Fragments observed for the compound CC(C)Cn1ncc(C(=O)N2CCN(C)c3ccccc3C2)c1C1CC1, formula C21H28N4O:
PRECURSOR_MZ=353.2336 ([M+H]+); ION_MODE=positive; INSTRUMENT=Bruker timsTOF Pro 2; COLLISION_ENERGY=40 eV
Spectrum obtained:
small peaks (below 5%)	146.097,178.098,189.103,234.160
mid-size peaks (5-30%)	80.050
big peaks (above 30% of base peak)	107.061,135.056,163.124,191.118
CCS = 186.5
